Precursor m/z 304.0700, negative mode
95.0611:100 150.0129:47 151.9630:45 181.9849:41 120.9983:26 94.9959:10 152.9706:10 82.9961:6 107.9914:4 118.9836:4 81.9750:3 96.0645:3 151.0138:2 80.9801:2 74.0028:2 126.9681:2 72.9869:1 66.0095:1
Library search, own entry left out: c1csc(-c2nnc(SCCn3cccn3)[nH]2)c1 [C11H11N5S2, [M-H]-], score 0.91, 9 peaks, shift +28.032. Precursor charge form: [M-H]-. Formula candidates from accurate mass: C8H18F2N3O3PS (-0.6 ppm), C13H15N5S2 (+1.3 ppm), C9H20FNO5S2 (+1.9 ppm), C12H19NO4S2 (+5.7 ppm); 56 CHNOPSFCl formulas within 10 ppm. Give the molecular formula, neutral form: C13H15N5S2. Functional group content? thioether; thiophene; pyrazole. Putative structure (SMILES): n1(CCSc2nnc(-c3cccs3)[nH]2)nc(C)cc1C. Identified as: 3-{[2-(3,5-dimethyl-1H-pyrazol-1-yl)ethyl]sulfanyl}-5-(thiophen-2-yl)-4H-1,2,4-triazole. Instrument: Bruker timsTOF Pro 2. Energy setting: 60 eV. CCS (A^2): 174.0.
